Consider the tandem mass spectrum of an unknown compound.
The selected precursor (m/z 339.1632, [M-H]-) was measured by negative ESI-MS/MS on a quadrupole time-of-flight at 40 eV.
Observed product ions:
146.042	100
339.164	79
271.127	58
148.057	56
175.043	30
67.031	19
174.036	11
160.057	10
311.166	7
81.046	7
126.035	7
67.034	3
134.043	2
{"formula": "C19H21FN4O", "smiles": "O=C(Cc1c[nH]c2cc(F)ccc12)N1CCCCC1Cn1cccn1"}
